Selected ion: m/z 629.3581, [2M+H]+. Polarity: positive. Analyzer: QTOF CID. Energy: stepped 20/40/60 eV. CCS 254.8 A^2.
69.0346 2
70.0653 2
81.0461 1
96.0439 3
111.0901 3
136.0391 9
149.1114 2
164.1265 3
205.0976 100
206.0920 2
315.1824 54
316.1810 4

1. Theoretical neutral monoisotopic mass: 314.1743
2. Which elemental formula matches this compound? C17H22N4O2
3. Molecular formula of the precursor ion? C34H45N8O4+
4. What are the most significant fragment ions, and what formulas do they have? 315.1824 C17H23N4O2+, 205.0976 C11H13N2O2+, 136.0391 C7H6NO2+, 111.0901 C6H11N2+, 96.0439 C5H6NO+
5. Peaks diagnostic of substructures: 70.0653 = pyrrolinium (proline/pyrrolidine immonium)
6. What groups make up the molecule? amide; pyrrolidine; pyrazole
7. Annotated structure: Cc1nn(C)c(C)c1C1CCCN1C(=O)c1cc(C2CC2)on1
